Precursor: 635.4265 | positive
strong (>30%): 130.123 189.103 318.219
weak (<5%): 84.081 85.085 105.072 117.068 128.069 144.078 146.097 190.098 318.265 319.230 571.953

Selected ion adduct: [2M+H]+. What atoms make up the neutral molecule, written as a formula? C18H27N3O2. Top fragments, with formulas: 318.219 C18H28N3O2+, 189.103 C11H13N2O+, 130.123 C7H16NO+. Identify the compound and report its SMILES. C1CC(OCC)CCN1C(=O)NCC1Cc2ccccc2CN1. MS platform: Bruker timsTOF Pro 2. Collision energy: 20/40/60 eV combined. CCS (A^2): 258.7.
